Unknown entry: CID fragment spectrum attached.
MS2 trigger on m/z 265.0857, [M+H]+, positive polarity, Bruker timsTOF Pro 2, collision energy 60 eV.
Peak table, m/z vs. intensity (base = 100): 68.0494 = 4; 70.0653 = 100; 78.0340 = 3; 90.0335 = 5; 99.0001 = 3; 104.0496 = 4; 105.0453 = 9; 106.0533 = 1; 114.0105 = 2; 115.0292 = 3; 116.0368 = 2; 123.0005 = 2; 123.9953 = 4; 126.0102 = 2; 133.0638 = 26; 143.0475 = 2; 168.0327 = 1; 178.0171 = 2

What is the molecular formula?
C12H13ClN4O
Give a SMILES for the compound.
n1[nH]c2c(Cl)cccc2c1NC(=O)C1CCCN1
